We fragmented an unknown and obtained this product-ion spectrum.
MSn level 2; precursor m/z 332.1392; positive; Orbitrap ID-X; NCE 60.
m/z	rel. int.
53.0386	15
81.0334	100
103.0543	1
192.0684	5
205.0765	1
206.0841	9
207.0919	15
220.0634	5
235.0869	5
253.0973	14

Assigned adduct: [M+H]+. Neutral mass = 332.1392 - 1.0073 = 331.1319 Da.
Of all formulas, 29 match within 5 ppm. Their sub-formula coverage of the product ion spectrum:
C12H18F5N3O2 0.0 ppm, 100%
C20H17N3O2 -0.5 ppm, 100%
C11H19FN7O2P -0.8 ppm, 100%
Fragment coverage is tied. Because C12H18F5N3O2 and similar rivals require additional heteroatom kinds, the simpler C20H17N3O2 is chosen (-0.5 ppm; RDBE 14).
Main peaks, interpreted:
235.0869 C15H11N2O+, loss of C5H7NO
220.0634 C14H8N2O+, loss of C6H10NO
207.0919 C14H11N2+, loss of C6H7NO2
206.0841 C14H10N2+, loss of C6H8NO2
192.0684 C13H8N2+, loss of C7H10NO2
81.0334 C5H5O+, loss of C15H13N3O
53.0386 C4H5+, loss of C16H13N3O2
Output: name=N-[(FURAN-2-YL)METHYL]-3-(4-METHYLPHENYL)IMIDAZO[1,2-A]PYRIDINE-2-CARBOXAMIDE; formula=C20H17N3O2; smiles=Cc1ccc(-c2c(C(=O)NCc3ccco3)nc3ccccn23)cc1
